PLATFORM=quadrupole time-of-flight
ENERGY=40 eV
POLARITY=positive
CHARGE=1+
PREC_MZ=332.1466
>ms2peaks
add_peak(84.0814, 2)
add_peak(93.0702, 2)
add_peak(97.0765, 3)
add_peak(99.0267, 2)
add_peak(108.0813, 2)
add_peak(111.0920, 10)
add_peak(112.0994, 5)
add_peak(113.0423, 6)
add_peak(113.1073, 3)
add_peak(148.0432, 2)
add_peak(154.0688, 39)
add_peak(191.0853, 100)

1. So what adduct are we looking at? [M+H]+
2. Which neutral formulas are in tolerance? C14H25N3O2S2 (+1.5 ppm), C11H18FN7O4 (-3.3 ppm), C12H22N5O4P (-4.9 ppm), C9H23FN5O5P (-8.3 ppm), C12H24F2NO5P (+10.0 ppm); 48 CHNOPSFCl formulas within 10 ppm
3. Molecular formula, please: C14H25N3O2S2
4. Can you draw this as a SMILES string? CC1CN(Cc2nc(C(C)(C)C)cs2)CCN1S(C)(=O)=O
